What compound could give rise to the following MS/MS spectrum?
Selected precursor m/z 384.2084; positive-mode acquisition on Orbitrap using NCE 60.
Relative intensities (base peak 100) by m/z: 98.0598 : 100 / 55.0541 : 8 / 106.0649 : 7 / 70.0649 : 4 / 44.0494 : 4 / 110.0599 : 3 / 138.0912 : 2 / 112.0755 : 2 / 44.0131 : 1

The [M+H]+ assignment implies a neutral mass of 384.2084 - 1.0073 = 383.2011 Da.
formula_candidates=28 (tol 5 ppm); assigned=C22H26FN3O2; error=+0.6 ppm; rdbe=11
Observed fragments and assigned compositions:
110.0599 C6H8NO+, loss of C16H19FN2O
106.0649 C7H8N+, loss of C15H19FN2O2
98.0598 C5H8NO+, loss of C17H19FN2O
70.0649 C4H8N+, loss of C18H19FN2O2
55.0541 C4H7+, loss of C18H20FN3O2
44.0494 C2H6N+, loss of C20H21FN2O2
Rough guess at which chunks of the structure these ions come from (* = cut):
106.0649 *CN(*)c1ccccc1
Final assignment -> Spiramide, C22H26FN3O2, O=C1NCN(c2ccccc2)C12CCN(CCCOc1ccc(F)cc1)CC2
Compound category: Organoheterocyclic compounds / Azaspirodecane derivatives
Typical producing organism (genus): Spiraea
